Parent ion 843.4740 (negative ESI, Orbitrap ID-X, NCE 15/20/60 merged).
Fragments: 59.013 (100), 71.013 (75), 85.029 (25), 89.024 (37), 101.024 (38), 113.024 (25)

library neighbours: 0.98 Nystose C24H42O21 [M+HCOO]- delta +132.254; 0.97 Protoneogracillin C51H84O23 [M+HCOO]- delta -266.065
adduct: [M+HCOO]-
formula: C42H70O14
fragments: 113.024 C5H5O3-; 101.024 C4H5O3-; 89.024 C3H5O3-; 85.029 C4H5O2-; 71.013 C3H3O2-; 59.013 C2H3O2-
smiles: CC(=CCCC(CO)C1CCC2(C)C3CCC4C(C)(C)C(OC5OC(CO)C(O)C(O)C5O)CC(O)C45CC35CCC12C)COC1OC(CO)C(O)C(O)C1O
